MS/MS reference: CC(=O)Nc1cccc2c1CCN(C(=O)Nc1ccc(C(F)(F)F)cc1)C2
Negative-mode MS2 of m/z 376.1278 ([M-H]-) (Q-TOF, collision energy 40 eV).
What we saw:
strong (>30%): 160.0380 [C7H5F3N-]
medium (5-30%): 189.1035 [C11H13N2O-] 147.0927 [C9H11N2-]
weak (<5%): 186.0175 [C8H3F3NO-] 140.0315 [C7H4F2N-] 333.1220 145.0770 [C9H9N2-] 161.0843 [C10H11NO-]
